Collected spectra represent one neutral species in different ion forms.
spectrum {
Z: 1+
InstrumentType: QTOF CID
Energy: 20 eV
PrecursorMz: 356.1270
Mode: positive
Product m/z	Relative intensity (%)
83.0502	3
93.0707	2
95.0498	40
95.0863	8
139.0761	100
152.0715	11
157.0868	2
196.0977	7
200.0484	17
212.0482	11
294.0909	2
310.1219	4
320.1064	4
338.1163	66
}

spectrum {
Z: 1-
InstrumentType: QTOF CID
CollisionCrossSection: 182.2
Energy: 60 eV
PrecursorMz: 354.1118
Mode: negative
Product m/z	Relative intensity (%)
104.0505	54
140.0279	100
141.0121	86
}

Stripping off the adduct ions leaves 355.1197 from 356.1270 as [M+H]+, 355.1191 from 354.1118 as [M-H]-.
Predicted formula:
C17H22ClNO5
Peak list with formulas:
from the [M-H]- precursor, 141.0121 C7H6ClO-; 140.0279 C7H7ClN-; 104.0505 C7H6N-
Known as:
3-[2-(2-chloro-5-methylphenoxy)acetamido]-2-(oxan-4-yl)propanoic acid
Give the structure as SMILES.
Cc1ccc(Cl)c(OCC(=O)NCC(C(=O)O)C2CCOCC2)c1
